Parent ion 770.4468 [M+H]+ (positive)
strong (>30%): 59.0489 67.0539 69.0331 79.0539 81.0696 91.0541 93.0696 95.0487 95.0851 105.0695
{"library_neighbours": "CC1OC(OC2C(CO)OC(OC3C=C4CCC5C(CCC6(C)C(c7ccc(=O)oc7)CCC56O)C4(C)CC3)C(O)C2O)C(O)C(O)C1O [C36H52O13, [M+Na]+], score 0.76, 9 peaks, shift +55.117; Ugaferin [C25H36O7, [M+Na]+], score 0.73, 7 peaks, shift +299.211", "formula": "C43H63NO11", "class": "Milbemycins", "smiles": "C12(O)C3=CC=CC(C)C(OC4CC(OC)C(O)C(C)O4)C(C)=CCC4CC(CC5(CCC(C)C(C6CCCCC6)O5)O4)OC(=O)C1C=C(C)C(=NO)C2OC3", "name": "selamectin", "instrument": "Orbitrap ID-X", "collision_energy": "NCE 60"}
